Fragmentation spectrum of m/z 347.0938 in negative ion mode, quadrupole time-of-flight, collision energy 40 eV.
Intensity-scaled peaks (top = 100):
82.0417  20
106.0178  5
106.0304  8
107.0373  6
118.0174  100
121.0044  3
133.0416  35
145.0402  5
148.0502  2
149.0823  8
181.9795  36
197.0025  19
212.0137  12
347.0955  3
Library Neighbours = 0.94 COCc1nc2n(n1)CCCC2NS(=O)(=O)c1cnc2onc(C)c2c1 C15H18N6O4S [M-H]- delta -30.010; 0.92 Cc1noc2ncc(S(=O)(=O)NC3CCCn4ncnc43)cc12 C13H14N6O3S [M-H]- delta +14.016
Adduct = [M-H]-
Neutral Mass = 348.1005
Formula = C14H16N6O3S
Fragments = 197.0025 C7H5N2O3S-, 133.0416 C7H5N2O-, 82.0417 C3H4N3-
Smiles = Cc1nc2n(n1)CCCC2NS(=O)(=O)c1cnc2onc(C)c2c1
